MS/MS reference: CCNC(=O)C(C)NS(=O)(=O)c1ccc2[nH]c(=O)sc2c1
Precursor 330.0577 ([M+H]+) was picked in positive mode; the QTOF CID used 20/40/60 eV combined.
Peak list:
94.9955 (10), 114.9680 (5), 117.1028 (5, C5H13N2O+), 122.0066 (100, C6H4NS+), 138.0016 (18), 150.0012 (91, C7H4NOS+), 165.9964 (16), 168.0133 (4), 169.9730 (7, C6H4NOS2+), 178.0074 (9), 179.0491 (9, C5H11N2O3S+), 197.9683 (20, C7H4NO2S2+), 213.9632 (53, C7H4NO3S2+), 257.0054 (34, C9H9N2O3S2+), 284.0529 (9, C11H14N3O2S2+), 330.0593 (7, C12H16N3O4S2+)
CCS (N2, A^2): 177.8
